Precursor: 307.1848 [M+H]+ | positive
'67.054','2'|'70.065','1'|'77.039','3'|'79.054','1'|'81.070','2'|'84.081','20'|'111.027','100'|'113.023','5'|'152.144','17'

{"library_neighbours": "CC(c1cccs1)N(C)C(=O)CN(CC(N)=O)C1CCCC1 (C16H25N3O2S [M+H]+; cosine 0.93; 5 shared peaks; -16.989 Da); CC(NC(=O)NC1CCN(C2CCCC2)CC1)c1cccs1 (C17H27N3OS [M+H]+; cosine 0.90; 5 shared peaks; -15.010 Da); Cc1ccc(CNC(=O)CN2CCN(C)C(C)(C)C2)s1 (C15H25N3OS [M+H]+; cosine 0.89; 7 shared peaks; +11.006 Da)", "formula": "C17H26N2OS", "fragments": "152.144 C10H18N+; 111.027 C6H7S+; 84.081 C5H10N+", "groups": "amide, tertiary amine, pyrrolidine, thiophene", "smiles": "Cc1ccsc1CNC(=O)CN1CCCC1C1CCCC1", "name": "2-(2-cyclopentylpyrrolidin-1-yl)-N-[(3-methylthiophen-2-yl)methyl]acetamide", "instrument": "Bruker timsTOF Pro 2", "collision_energy": "40 eV", "ccs": "178.6"}
